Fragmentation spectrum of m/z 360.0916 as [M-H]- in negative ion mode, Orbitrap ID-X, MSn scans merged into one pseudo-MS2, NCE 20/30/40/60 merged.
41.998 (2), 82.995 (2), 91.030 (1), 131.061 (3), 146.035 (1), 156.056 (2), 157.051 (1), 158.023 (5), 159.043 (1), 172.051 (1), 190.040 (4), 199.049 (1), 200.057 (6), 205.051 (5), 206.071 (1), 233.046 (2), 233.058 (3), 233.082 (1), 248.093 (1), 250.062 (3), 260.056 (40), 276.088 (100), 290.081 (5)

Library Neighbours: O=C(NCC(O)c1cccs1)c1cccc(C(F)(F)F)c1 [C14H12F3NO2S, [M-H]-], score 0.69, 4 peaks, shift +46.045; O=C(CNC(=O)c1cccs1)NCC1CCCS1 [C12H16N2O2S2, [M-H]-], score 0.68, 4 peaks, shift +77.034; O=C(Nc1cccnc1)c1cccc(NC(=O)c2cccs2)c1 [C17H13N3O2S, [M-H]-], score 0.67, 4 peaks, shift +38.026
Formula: C19H15N5OS
Groups: lactam; benzene ring; pyridine; thiophene; pyrazole
Smiles: Cc1nn(-c2ccccc2)c2nc3c(cc12)C(=O)NC(c1cccs1)N3
